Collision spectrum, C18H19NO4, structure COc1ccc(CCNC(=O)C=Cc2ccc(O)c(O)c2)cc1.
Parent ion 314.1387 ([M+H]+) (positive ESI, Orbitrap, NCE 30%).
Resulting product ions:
major (30-100%) | 163.0389, 135.0803
minor (0-5%) | 145.0283
